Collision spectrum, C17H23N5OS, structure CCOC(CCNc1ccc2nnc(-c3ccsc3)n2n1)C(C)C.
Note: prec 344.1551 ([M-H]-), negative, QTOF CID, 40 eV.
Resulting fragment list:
strong (>30%): 174.012 201.024 [C9H5N4S-] 271.085
CCS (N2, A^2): 209.0
